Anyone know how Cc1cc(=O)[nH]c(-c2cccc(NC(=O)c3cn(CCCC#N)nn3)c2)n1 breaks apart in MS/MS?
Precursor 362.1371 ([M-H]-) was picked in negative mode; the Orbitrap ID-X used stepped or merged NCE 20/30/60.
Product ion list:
HIGH [>30%]: 200.082 [C11H10N3O-], 226.062 [C12H8N3O2-], 199.074, 362.137 [C18H16N7O2-]
MID [5-30%]: 307.119, 65.998, 334.130, 224.082, 133.040, 172.064, 184.064, 157.040
